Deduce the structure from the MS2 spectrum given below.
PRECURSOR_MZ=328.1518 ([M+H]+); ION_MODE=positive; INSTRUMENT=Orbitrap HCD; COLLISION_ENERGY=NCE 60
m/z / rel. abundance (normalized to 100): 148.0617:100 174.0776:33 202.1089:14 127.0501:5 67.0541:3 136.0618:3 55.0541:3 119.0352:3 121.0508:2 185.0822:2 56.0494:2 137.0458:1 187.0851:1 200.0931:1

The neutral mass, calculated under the [M+H]+ assumption, is 328.1518 - 1.0073 = 327.1445 Da.
We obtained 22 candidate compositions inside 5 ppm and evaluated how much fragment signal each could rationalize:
C15H17N7O2 +0.5 ppm, 100%
C7H18F5N7O2 +0.9 ppm, 30%
C12H18FN7O3 -3.0 ppm, 98%
C13H22N5O3P -4.6 ppm, 98%
Equal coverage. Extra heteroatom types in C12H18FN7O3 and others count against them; C15H17N7O2 stands (+0.5 ppm, RDBE 11).
Working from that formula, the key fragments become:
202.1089 C10H12N5+, loss of C5H6N2O2
174.0776 C8H8N5+, loss of C7H10N2O2
148.0617 C6H6N5+, loss of C9H12N2O2
127.0501 C5H7N2O2+, loss of C10H11N5
67.0541 C5H7+, loss of C10H11N7O2
Pieces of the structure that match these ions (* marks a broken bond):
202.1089 *C1CCN(c2ncnc3nc[nH]c23)CC1
127.0501 *Oc1ncc(OC)cn1
Taken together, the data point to COc1cnc(OC2CCN(c3ncnc4nc[nH]c34)CC2)nc1 (C15H17N7O2).
